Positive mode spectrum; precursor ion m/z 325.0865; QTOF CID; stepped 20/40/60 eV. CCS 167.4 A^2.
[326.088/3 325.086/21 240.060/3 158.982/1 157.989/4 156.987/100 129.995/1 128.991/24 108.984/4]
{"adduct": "[M+H]+", "candidate_formulas": "C14H14ClFN4O2 (+0.9 ppm), C14H16F4O2S (-4.6 ppm), C8H14F5N4O2P (+5.5 ppm), C10H18FN4O3PS (-9.0 ppm), C10H10ClFN10 (+9.2 ppm); 86 CHNOPSFCl formulas within 10 ppm", "formula": "C14H14ClFN4O2", "fragments": "156.987 C7H3ClFO+; 128.991 C6H3ClF+; 108.984 C6H2Cl+", "smiles": "O=C(c1ccc(F)cc1Cl)N1CCC(n2cn[nH]c2=O)CC1", "name": "4-[1-(2-chloro-4-fluorobenzoyl)piperidin-4-yl]-4,5-dihydro-1H-1,2,4-triazol-5-one"}
